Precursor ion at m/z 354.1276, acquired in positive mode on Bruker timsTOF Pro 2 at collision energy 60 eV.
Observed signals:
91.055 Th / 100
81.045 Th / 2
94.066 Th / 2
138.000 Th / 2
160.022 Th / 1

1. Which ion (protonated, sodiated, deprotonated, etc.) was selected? [M+H]+
2. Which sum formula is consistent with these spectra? C19H19N3O2S
3. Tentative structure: O=C(Nc1ccsc1)C1CCOC1c1cnn(Cc2ccccc2)c1
4. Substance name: (2S,3S)-2-(1-benzyl-1H-pyrazol-4-yl)-N-(thiophen-3-yl)oxolane-3-carboxamide
